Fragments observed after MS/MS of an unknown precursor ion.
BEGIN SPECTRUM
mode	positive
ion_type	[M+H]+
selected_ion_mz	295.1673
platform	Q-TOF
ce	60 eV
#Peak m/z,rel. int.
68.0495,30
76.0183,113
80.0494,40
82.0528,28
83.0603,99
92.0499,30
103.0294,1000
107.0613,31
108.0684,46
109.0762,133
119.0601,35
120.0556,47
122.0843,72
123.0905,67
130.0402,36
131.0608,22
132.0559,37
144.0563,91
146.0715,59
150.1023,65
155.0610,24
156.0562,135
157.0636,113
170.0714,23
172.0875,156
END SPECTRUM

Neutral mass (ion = [M+H]+): 295.1673 - 1.0073 = 294.1600 Da.
23 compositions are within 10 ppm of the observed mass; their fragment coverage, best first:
C16H18N6 +2.5 ppm, 96%
C13H19FN6O -1.4 ppm, 90%
C13H22N6S -9.0 ppm, 89%
C16H18N6 (+2.5 ppm, RDBE 11) gives the best fit to the product ions.
Taking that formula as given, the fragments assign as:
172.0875 C10H10N3+, loss of C6H9N3
157.0636 C9H7N3+, loss of C7H12N3
156.0562 C9H6N3+, loss of C7H13N3
109.0762 C6H9N2+, loss of C10H10N4
103.0294 C6H3N2+, loss of C10H16N4
83.0603 C4H7N2+, loss of C12H12N4
76.0183 C5H2N+, loss of C11H17N5
Substructures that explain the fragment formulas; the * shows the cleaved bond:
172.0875 *CCN(CC*)c1cc(C#N)ccn1
109.0762 *c1cc(C)nc(C)n1
103.0294 *c1cc(C#N)ccn1
83.0603 *N1CCN(*)CC1
The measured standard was 2-[4-(2,6-dimethylpyrimidin-4-yl)piperazin-1-yl]pyridine-4-carbonitrile (C16H18N6), SMILES Cc1cc(N2CCN(c3cc(C#N)ccn3)CC2)nc(C)n1.
